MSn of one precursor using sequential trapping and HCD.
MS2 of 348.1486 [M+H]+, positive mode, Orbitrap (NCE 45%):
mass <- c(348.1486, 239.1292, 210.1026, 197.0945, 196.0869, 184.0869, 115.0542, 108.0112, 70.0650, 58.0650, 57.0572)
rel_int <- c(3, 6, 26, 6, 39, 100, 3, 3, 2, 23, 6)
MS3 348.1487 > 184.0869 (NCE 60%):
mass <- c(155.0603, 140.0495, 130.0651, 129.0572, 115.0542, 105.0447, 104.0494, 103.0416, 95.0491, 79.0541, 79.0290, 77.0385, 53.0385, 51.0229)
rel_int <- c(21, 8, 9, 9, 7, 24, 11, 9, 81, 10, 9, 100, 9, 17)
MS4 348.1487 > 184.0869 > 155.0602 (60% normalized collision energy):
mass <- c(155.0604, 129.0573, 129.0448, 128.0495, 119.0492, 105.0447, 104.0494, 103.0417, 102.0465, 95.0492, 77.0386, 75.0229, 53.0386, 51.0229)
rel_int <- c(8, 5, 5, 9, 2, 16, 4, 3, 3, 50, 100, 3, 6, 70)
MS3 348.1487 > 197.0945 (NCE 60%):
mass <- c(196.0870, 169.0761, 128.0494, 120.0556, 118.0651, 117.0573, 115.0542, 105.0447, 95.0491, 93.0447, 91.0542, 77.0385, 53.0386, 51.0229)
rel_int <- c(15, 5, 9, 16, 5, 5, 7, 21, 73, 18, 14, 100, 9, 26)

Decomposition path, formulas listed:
C16H22N5O2S+ -(C5H12N2O2S)-> C11H10N3+ -(CH3N)-> C10H7N2+
C16H22N5O2S+ -(C4H11N2O2S)-> C12H11N3+
Formula: C16H21N5O2S
Smiles: CN(C)S(=O)(=O)N(C)C1CN(c2ccc(-c3ccccc3)nn2)C1
